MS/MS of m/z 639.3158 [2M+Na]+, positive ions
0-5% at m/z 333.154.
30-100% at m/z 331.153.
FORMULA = C18H20N4O
PRECURSOR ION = C36H40N8NaO2+
RDBE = 11
INSTRUMENT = Bruker timsTOF Pro 2
COLLISION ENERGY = 20 eV
CCS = 259.7
